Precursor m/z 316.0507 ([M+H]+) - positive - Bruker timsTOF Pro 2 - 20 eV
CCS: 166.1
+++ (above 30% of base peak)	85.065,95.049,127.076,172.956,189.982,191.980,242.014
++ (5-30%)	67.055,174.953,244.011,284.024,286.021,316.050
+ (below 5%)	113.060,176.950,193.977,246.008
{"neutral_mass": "315.0429", "precursor_ion": "C14H16Cl2NO3+", "fragments": "242.014 C11H10Cl2NO+; 189.982 C7H6Cl2NO+; 172.956 C7H3Cl2O+; 127.076 C7H11O2+; 85.065 C5H9O+", "neutral_losses": "C3H6O2 (C3H6O2 (methyl acetate or propionic acid)) to 242.014", "formula": "C14H15Cl2NO3", "rdbe": "7", "groups": "ester, amide, methoxy, benzene ring, aryl chloride", "smiles": "COC(=O)CC(NC(=O)c1cccc(Cl)c1Cl)C1CC1", "name": "methyl 3-cyclopropyl-3-[(2,3-dichlorophenyl)formamido]propanoate"}
